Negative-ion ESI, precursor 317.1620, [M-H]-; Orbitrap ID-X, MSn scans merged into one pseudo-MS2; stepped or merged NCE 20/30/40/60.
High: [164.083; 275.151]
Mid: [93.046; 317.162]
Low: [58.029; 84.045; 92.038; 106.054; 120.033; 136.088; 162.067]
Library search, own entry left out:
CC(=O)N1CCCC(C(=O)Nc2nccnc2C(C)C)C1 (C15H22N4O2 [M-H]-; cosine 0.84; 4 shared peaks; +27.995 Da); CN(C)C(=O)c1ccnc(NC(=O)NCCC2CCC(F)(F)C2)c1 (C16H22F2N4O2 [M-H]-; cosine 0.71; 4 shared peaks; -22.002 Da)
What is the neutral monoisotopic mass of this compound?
318.1692
Formula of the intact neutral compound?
C16H22N4O3
Compound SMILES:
CC(=O)N1CCCC(C(=O)Nc2cc(C(=O)N(C)C)ccn2)C1
